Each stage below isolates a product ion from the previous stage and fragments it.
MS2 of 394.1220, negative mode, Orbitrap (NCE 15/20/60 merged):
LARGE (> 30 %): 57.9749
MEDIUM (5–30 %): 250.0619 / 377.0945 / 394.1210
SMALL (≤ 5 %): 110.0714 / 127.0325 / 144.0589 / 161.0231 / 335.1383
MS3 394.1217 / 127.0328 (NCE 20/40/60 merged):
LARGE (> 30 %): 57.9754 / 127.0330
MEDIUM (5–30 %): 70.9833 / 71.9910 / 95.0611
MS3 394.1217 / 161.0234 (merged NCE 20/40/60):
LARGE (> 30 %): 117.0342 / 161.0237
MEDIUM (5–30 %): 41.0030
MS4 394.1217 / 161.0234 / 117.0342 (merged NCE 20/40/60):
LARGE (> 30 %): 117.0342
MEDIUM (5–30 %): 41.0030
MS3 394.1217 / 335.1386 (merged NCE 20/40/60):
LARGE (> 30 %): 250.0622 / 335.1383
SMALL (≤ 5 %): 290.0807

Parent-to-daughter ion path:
C21H20N3O3S-, minus C16H13NO3 gives C5H7N2S-
C21H20N3O3S-, minus C12H15N3S gives C9H5O3-, minus CO2 gives C8H5O-
C21H20N3O3S-, minus CHNS gives C20H19N2O3-
adduct	[M-H]-
formula	C21H21N3O3S
smiles	CCC(CC(c1ccccc1)c1c(O)c2ccccc2oc1=O)=NNC(N)=S
